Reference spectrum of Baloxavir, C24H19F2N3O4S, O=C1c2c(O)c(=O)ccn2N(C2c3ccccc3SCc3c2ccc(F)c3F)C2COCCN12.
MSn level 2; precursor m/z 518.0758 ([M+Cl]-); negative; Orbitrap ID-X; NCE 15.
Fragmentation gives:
234.0496: 18.0
235.0586: 100.0
482.0979: 11.3 C24H18F2N3O4S-
